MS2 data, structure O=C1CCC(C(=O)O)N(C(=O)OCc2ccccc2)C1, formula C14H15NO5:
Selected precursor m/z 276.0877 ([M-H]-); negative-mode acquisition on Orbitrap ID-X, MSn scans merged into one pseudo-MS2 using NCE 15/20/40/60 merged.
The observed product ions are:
41.0031 11 C2HO-
41.9983 15 CNO-
69.0345 10 C4H5O-
78.0349 12 C5H4N-
81.0345 19 C5H5O-
82.0297 7 C4H4NO-
96.0454 100 C5H6NO-
98.9962 11 C3HNO3-
124.0404 43 C6H6NO2-
125.0242 11 C6H5O3-
168.0295 82 C7H6NO4-
276.0870 14 C14H14NO5-
